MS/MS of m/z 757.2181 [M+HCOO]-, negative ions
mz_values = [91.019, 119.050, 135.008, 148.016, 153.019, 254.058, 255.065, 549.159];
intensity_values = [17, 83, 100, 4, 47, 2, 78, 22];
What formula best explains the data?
C32H40O18
Which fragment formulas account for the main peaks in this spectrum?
549.159 C26H29O13-, 255.065 C15H11O4-, 153.019 C7H5O4-, 135.008 C7H3O3-, 119.050 C8H7O-
Chemotaxonomic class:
Flavonoids / Flavonoid glycosides
Name:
Glucoquiritin apioside
Structure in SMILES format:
O=C1CC(c2ccc(OC3OC(CO)C(O)C(O)C3OC3OCC(O)(CO)C3O)cc2)Oc2cc(OC3OC(CO)C(O)C(O)C3O)ccc21
Name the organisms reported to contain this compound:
Glycyrrhiza uralensis, Glycyrrhiza inflata
Which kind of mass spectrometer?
Orbitrap ID-X
Energy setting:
stepped or merged NCE 15/20/60
